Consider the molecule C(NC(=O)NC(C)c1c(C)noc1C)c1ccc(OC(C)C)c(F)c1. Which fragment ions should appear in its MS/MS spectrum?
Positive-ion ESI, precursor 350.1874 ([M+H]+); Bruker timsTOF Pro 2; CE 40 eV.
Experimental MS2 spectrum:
LARGE (over 30%): 82.0652 [C5H8N+], 124.0762 [C7H10NO+], 125.0402 [C7H6FO+] | MEDIUM (5 to 30%): 98.0602 [C5H8NO+], 167.0819 [C8H11N2O2+] | SMALL (up to 5%): 77.0387 [C6H5+], 79.0542, 81.0576 [C5H7N+], 96.0809 [C6H10N+]
